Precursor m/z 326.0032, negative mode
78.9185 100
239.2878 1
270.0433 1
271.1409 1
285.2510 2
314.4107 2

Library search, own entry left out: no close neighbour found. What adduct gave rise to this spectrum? [M-H]-. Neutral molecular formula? C13H14BrNO4. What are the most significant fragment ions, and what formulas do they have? 78.9185 Br-. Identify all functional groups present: carboxylic acid; amide; benzene ring; morpholine; aryl bromide. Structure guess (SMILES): Cc1c(Br)cccc1C(=O)N1CCOC(C(=O)O)C1. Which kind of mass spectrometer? Bruker timsTOF Pro 2. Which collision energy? 60 eV. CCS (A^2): 252.9.
